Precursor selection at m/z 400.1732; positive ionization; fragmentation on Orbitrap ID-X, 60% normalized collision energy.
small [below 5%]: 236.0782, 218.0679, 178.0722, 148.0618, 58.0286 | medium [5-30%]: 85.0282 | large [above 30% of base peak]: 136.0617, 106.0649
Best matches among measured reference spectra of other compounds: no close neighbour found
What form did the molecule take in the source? [M+H]+
Molecular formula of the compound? C18H21N7O4
Note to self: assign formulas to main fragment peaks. 148.0618 C6H6N5+, 136.0617 C5H6N5+, 106.0649 C7H8N+, 85.0282 C4H5O2+
Compound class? Nucleosides, nucleotides, and analogues > Purine nucleosides
Which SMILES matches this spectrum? CNC(=O)C1OC(n2cnc3c(NCc4ccc(N)cc4)ncnc32)C(O)C1O
Best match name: Ab-meca
